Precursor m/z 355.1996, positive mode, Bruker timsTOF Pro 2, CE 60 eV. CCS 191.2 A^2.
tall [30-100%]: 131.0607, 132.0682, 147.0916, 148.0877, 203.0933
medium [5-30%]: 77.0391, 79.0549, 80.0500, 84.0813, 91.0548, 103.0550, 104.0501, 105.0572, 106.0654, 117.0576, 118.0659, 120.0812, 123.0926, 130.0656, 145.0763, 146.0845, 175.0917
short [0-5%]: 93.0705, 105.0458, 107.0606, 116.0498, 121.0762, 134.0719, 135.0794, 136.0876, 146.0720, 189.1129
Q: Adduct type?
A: [M+H]+
Q: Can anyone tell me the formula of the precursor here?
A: C17H23N8O+
Q: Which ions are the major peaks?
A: 203.0933 C10H11N4O+; 148.0877 C8H10N3+; 84.0813 C5H10N+
Q: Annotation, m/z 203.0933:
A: C10H11N4O+
Q: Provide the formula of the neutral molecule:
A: C17H22N8O
Q: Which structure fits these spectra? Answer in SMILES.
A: C1(Cn2cncn2)CCCN1C(=O)c1cc(-c2c(C)nn(C)c2C)n[nH]1
